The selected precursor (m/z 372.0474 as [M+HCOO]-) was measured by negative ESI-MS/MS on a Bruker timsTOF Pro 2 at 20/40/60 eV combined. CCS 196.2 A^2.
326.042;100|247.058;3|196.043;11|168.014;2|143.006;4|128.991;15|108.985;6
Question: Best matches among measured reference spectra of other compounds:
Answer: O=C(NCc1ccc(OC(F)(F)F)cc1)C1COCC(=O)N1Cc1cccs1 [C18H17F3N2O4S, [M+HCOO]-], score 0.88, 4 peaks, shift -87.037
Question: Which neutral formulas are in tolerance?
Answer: C15H15ClFNO2S (-1.2 ppm), C10H18ClN3O3S2 (+4.2 ppm), C11H15ClFNO7 (-8.9 ppm); 88 CHNOPSFCl formulas within 10 ppm
Question: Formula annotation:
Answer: C15H15ClFNO2S
Question: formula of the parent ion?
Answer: C16H16ClFNO4S-
Question: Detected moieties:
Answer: sulfone, aniline nitrogen, benzene ring, aryl fluoride, aryl chloride
Question: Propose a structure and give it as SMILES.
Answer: Cc1ccc(NCc2ccc(Cl)c(F)c2)cc1S(C)(=O)=O
Question: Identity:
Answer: N-[(4-chloro-3-fluorophenyl)methyl]-3-methanesulfonyl-4-methylaniline
